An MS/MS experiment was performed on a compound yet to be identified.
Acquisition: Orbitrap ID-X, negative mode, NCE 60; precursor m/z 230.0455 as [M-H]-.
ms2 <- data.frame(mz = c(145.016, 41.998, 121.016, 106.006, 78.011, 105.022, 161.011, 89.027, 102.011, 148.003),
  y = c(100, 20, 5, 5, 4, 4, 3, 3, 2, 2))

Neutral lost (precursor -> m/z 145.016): C4H5O2. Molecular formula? C12H9NO4. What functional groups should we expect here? carboxylic acid, imide, benzene ring. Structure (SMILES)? C=CCN1C(=O)c2ccc(C(=O)O)cc2C1=O.
